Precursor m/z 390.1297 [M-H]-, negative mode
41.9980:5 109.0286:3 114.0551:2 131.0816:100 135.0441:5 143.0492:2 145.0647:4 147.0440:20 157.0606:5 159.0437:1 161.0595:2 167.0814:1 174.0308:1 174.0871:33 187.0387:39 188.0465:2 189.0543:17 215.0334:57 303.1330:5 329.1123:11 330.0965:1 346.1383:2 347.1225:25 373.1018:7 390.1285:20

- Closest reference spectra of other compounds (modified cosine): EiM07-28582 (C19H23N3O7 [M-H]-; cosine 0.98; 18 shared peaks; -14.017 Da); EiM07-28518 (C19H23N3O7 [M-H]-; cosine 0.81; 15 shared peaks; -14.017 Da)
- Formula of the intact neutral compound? C18H21N3O7
- Which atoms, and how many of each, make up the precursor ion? C18H20N3O7-
- Assign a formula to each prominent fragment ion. 373.1018 C18H17N2O7-; 347.1225 C17H19N2O6-; 329.1123 C17H17N2O5-; 174.0871 C6H12N3O3-; 157.0606 C6H9N2O3-; 135.0441 C8H7O2-; 131.0816 C5H11N2O2-; 41.9980 CNO-
- Which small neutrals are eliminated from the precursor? H3N (ammonia) to 373.1018; CHNO (isocyanic acid) to 347.1225
- Into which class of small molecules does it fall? Carboxylic acids and derivatives / Amino acids, peptides, and analogues
- Anyone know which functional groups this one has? carboxylic acid, amide, phenol, urea, benzene ring
- Please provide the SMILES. Cc1c(CC(=O)NC(CCCNC(N)=O)C(=O)O)c(=O)oc2cc(O)ccc12
- Compound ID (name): EiM07-20341
- Which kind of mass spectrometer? Orbitrap ID-X
- Collision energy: stepped or merged NCE 20/30/60
